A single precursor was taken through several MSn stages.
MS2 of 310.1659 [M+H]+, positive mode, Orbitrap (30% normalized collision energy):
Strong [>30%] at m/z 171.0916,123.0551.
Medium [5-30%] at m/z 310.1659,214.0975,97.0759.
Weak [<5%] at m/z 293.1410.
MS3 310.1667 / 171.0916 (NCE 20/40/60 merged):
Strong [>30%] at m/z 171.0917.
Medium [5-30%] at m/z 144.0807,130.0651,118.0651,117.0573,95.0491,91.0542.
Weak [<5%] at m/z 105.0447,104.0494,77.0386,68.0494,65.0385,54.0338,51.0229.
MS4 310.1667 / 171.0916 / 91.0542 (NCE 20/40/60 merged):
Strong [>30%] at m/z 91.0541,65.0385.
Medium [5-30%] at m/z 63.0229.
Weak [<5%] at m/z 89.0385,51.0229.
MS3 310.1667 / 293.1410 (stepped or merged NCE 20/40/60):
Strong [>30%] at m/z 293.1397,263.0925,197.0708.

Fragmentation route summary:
C17H20N5O+, minus C6H9N3O gives C11H11N2+
C17H20N5O+, minus H3N gives C17H17N4O+
Formula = C17H19N5O
Smiles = Cc1cc(C(=O)NCCc2ccn(-c3ccccc3)n2)n(C)n1
